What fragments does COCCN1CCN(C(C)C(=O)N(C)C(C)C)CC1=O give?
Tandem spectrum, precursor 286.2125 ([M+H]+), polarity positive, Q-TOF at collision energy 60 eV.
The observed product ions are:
#Peak m/z;rel_int
70.0661;100
82.0661;88
84.0816;37
97.0767;38
98.0608;31
100.0763;59
102.0919;100
110.0606;64
114.0921;61
123.0924;55
153.1030;69
Ion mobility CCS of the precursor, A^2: 169.3
